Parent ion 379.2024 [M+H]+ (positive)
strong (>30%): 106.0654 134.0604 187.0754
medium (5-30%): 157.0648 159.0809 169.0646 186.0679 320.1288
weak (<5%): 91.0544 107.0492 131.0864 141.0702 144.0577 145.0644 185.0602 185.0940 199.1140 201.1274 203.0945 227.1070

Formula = C23H26N2O3
Diagnostic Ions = 91.0544 = benzyl/tropylium
Smiles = CC(C)c1ccc2c(c1)C1(CCO2)CC1C(=O)NCc1ccc(C(N)=O)cc1
Instrument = Bruker timsTOF Pro 2
Collision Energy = 40 eV
Ccs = 194.3
